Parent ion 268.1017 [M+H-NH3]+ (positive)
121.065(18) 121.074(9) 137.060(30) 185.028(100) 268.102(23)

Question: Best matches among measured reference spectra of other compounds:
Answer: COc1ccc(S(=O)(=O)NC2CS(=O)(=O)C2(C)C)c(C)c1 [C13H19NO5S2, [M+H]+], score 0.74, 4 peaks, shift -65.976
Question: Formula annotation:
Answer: C13H20N2O3S
Question: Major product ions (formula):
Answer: 185.028 C8H9O3S+; 121.065 C8H9O+
Question: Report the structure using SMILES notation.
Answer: COc1ccc(S(=O)(=O)N2CCCC2CN)c(C)c1
Question: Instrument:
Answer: Bruker timsTOF Pro 2
Question: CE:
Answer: 20 eV
Question: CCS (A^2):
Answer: 154.0
